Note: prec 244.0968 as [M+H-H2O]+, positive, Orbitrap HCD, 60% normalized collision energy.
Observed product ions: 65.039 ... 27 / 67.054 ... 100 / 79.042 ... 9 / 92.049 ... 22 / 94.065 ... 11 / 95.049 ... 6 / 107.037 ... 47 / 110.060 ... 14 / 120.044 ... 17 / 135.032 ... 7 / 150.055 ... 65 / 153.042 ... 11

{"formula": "C14H15NO4", "fragments": "150.055 C8H8NO2+; 107.037 C6H5NO+; 92.049 C6H6N+; 67.054 C5H7+; 65.039 C5H5+", "smiles": "COc1cc(NC(=O)C2CC=CC2)ccc1C(=O)O", "name": "4-(cyclopent-3-ene-1-amido)-2-methoxybenzoic acid"}
